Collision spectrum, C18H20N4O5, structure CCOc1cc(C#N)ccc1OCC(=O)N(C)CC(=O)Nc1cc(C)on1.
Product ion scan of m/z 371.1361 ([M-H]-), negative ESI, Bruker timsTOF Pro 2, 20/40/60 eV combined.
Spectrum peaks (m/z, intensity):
105.0216:9 105.0245:4 131.0609:3 133.0179:97 134.0240:62 162.0572:100
Ion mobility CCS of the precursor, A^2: 191.3
